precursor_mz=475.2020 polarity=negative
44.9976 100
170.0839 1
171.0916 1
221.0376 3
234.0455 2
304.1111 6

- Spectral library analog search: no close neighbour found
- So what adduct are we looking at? [M+HCOO]-
- Formula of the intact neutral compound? C22H30N4O3S
- Which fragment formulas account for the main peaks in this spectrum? 304.1111 C15H18N3O2S-
- Canonical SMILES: C1CCCCC1NC(=O)N1CCCN(C2=NS(=O)(=O)C(c3ccccc3)=C2C)CC1
- So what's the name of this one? N-CYCLOHEXYL-4-(4-METHYL-1,1-DIOXIDO-5-PHENYL-3-ISOTHIAZOLYL)-1,4-DIAZEPANE-1-CARBOXAMIDE
- Which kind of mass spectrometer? Orbitrap ID-X
- Which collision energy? 60% (normalized)
